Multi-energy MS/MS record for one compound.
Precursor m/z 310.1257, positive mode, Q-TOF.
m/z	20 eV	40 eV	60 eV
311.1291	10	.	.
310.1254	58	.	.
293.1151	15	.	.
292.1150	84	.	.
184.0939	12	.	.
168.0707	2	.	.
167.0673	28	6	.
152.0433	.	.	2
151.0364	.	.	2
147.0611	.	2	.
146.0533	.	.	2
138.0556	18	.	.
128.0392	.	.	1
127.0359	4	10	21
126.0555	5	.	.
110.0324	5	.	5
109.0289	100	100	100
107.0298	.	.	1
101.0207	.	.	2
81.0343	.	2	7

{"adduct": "[M+H]+", "formula": "C16H17F2NO3", "smiles": "Cc1ccoc1C(=O)NCC(CO)Cc1ccc(F)c(F)c1"}
